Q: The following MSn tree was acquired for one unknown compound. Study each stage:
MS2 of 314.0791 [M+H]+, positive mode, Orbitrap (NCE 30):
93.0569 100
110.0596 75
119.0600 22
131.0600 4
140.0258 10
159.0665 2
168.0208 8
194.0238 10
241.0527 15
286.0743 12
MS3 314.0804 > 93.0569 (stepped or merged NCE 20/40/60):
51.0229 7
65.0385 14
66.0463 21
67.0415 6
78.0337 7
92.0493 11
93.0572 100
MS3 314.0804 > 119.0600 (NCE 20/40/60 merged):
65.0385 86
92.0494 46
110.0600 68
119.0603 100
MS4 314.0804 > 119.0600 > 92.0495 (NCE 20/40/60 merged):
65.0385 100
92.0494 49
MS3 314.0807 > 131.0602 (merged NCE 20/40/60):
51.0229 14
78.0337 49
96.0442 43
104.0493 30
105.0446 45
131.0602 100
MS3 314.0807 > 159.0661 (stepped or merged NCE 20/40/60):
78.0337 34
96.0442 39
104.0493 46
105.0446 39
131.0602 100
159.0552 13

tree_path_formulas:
C15H13ClN5O+ -(C9H6ClN4O)-> C6H7N+
C15H13ClN5O+ -(C8H6ClN3O)-> C7H7N2+ -(CHN)-> C6H6N+
C15H13ClN5O+ -(C7H6ClNO)-> C8H7N4+
1. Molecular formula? C15H12ClN5O
2. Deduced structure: O=C(NCc1ccccn1)c1cn(-c2cccc(Cl)c2)nn1
